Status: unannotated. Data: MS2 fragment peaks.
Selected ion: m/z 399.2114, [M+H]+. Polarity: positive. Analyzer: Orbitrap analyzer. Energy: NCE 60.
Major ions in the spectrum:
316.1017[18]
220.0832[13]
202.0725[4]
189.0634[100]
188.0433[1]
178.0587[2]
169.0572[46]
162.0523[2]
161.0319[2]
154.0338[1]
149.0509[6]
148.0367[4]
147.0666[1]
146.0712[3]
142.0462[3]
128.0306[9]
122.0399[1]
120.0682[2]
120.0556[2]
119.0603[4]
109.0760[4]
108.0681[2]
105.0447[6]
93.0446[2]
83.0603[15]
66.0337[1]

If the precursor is [M+H]+, then M = 399.2114 - 1.0073 = 398.2041 Da.
Mass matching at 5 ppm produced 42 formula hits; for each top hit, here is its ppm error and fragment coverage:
C18H25F3N6O -0.2 ppm, 88%
C13H31N6O6P -0.4 ppm, 77%
C14H31ClN6O5 -0.8 ppm, 73%
C15H35ClN6S2 -3.0 ppm, 71%
Formula C18H25F3N6O matches the most product ion signal (-0.2 ppm, 8 rings plus double bonds).
Product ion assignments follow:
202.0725 C9H8N5O+, loss of C9H18F3N
189.0634 C8H8F3N2+, loss of C10H18N4O
169.0572 C8H7F2N2+, loss of C10H19FN4O
149.0509 C8H6FN2+, loss of C10H20F2N4O
119.0603 C7H7N2+, loss of C11H19F3N4O
109.0760 C6H9N2+, loss of C12H17F3N4O
105.0447 C6H5N2+, loss of C12H21F3N4O
83.0603 C4H7N2+, loss of C14H19F3N4O
Compound: CCCN(CCC)C(=O)c1cc2n(n1)C(C(F)(F)F)CC(c1cnn(C)c1)N2; Formula: C18H25F3N6O
